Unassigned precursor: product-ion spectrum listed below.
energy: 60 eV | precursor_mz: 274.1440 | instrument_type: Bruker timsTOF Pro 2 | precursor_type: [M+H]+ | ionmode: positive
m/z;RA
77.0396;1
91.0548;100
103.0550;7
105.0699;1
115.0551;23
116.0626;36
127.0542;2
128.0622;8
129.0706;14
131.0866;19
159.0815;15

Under [M+H]+, neutral M equals 274.1440 - 1.0073 = 273.1367 Da.
Formula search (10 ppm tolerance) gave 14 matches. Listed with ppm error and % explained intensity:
C16H19NO3 +0.8 ppm, 100%
C14H21F2NS +1.6 ppm, 73%
C10H20N5O2P +4.6 ppm, 79%
C9H16FN7O2 +6.5 ppm, 90%
C14H16FN5 -8.2 ppm, 93%
The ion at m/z 159.0815 discriminates the candidates: C16H19NO3 gives C11H11O+, while C14H16FN5 offers no subformula.
Preferred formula C16H19NO3 -- +0.8 ppm, RDBE 8, strongest fragment support.
Sub-formulas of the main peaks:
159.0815 C11H11O+, loss of C5H9NO2
131.0866 C10H11+, loss of C6H9NO3
129.0706 C10H9+, loss of C6H11NO3
128.0622 C10H8+, loss of C6H12NO3
116.0626 C9H8+, loss of C7H12NO3
115.0551 C9H7+, loss of C7H13NO3
91.0548 C7H7+, loss of C9H13NO3; benzyl/tropylium
Confirmed: O=C(O)C1CCN(C(=O)c2ccc3c(c2)CCCC3)C1 (C16H19NO3).
